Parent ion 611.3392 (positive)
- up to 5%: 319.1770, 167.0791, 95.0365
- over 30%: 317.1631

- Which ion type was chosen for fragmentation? [2M+Na]+
- Formula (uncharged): C16H23FN2O2
- Peak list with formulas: 317.1631 C16H23FN2NaO2+
- Annotation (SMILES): CNC(=O)CCCC(=O)NC(C)c1cc(C)c(F)c(C)c1
- Putative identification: N'-[1-(4-fluoro-3,5-dimethylphenyl)ethyl]-N-methylpentanediamide
- Which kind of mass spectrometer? Bruker timsTOF Pro 2
- Collision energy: 60 eV
- CCS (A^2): 243.4
